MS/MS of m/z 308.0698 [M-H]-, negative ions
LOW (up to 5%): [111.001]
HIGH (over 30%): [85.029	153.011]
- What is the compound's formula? C15H16ClNO4
- Structure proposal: O=C(O)C1(C(=O)N2CCOC(c3ccc(Cl)cc3)C2)CC1
- Instrument: Bruker timsTOF Pro 2
- Which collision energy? 40 eV
- CCS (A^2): 170.7
